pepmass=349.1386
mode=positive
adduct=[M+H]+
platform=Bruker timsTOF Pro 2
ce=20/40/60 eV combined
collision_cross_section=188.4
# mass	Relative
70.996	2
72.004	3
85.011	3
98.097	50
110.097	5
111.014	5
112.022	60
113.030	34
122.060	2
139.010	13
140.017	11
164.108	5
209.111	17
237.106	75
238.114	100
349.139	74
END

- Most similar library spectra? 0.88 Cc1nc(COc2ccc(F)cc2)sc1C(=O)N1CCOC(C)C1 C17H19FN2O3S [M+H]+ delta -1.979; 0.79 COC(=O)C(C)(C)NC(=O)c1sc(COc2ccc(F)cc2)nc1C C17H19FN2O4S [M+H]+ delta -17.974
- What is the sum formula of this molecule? C18H21FN2O2S
- Proposed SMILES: Cc1nc(COc2ccc(F)cc2)sc1C(=O)N1CCC(C)CC1
